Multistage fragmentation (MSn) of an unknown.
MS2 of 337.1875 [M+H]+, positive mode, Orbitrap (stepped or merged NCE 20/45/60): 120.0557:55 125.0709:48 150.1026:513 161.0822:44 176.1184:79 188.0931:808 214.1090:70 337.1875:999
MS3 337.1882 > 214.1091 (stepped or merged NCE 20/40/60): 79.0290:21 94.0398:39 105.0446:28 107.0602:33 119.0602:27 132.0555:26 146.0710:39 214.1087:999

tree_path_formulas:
C17H21N8+ -(C6H9N3)-> C11H12N5+
Question: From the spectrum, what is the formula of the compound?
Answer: C17H20N8
Question: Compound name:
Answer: 3-[4-(4,6-dimethylpyrimidin-2-yl)piperazin-1-yl]-6-(1H-pyrazol-1-yl)pyridazine
Question: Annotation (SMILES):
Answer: Cc1cc(C)nc(N2CCN(c3ccc(-n4cccn4)nn3)CC2)n1
